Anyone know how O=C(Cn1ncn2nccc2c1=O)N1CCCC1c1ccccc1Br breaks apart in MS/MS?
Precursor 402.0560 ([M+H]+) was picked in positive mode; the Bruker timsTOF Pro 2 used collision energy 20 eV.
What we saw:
m/z intensità assegnazione
149.0466 440 C6H5N4O+
177.0419 795 C7H5N4O2+
208.9972 57 C10H10Br+
226.0229 999 C10H13BrN+
402.0559 836 C17H17BrN5O2+
Collision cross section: 178.4
